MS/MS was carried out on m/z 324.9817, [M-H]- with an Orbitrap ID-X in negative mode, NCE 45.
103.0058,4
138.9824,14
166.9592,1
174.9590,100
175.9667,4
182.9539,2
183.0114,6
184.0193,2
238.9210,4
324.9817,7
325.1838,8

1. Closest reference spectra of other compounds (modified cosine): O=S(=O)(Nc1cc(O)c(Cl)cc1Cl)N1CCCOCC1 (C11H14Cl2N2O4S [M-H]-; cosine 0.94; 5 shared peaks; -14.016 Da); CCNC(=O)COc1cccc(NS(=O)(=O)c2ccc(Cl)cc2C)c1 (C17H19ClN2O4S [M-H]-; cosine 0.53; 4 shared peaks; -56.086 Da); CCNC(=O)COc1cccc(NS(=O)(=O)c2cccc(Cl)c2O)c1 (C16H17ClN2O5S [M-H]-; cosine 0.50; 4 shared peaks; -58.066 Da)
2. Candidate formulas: C9H12ClN2O5PS (-1.0 ppm), C10H12Cl2N2O4S (-1.6 ppm), C10H9Cl2F5O2 (-3.1 ppm), C11H13Cl2O5P (+3.7 ppm), C13H5ClF2N2O4 (-5.0 ppm); 55 CHNOPSFCl formulas within 5 ppm
3. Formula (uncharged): C10H12Cl2N2O4S
4. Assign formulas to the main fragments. 238.9210 C6H3Cl2NO3S-; 175.9667 C6H4Cl2NO-
5. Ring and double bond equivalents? 5
6. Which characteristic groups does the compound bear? phenol; aniline nitrogen; sulfonamide; benzene ring; morpholine; aryl chloride
7. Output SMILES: O=S(=O)(Nc1cc(O)c(Cl)cc1Cl)N1CCOCC1
8. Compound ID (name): N-(2,4-dichloro-5-hydroxyphenyl)morpholine-4-sulfonamide
